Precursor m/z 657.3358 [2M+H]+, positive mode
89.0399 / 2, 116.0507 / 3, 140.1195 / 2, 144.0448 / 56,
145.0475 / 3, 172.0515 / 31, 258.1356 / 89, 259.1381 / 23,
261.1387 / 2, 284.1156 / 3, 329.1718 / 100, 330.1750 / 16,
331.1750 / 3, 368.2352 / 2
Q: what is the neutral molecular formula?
C16H20N6O2
Elemental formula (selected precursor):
C32H41N12O4+
Major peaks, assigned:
329.1718 C16H21N6O2+, 258.1356 C13H16N5O+, 172.0515 C9H6N3O+, 144.0448 C9H6NO+, 116.0507 C8H6N+
Give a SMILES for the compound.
CCNC(=O)N1CCN(C(=O)c2ccc(-n3ccnn3)cc2)CC1
Which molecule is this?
N-ethyl-4-[4-(1H-1,2,3-triazol-1-yl)benzoyl]piperazine-1-carboxamide
Instrument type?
Bruker timsTOF Pro 2
CE:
40 eV
Collision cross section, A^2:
248.2
